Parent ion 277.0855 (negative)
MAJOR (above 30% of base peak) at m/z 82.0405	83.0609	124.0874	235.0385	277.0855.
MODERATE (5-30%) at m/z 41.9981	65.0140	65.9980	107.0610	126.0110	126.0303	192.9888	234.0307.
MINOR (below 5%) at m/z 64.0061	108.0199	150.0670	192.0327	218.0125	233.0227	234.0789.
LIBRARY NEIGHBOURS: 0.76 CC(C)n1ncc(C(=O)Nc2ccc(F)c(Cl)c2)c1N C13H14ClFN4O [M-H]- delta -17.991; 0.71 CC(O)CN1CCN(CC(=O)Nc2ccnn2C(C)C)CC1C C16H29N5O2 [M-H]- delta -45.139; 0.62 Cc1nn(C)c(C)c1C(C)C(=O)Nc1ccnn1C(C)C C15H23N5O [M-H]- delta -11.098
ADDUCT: [M-H]-
NEUTRAL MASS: 278.0934
FORMULA: C13H15ClN4O
FRAGMENTS: 235.0385 C10H8ClN4O-, 234.0307 C10H7ClN4O-, 126.0110 C6H5ClN-, 124.0874 C6H10N3-, 107.0610 C6H7N2-, 82.0405 C3H4N3-, 65.0140 C3HN2-, 41.9981 CNO-
DIAGNOSTIC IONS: 41.9981 = cyanate
SMILES: CC(C)n1ncc(C(=O)Nc2ccc(Cl)cc2)c1N
INSTRUMENT: Orbitrap ID-X
COLLISION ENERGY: NCE 30
